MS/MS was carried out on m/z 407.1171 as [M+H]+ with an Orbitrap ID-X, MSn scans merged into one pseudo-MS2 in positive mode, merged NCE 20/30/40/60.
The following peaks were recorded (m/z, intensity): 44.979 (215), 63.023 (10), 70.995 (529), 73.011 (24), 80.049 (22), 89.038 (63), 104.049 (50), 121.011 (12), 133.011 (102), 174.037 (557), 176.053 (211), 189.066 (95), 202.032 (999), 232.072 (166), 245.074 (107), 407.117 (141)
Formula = C21H18N4O3S
Smiles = Cc1nc(-c2ccccc2)sc1C(=O)NCCn1nc(-c2ccco2)ccc1=O
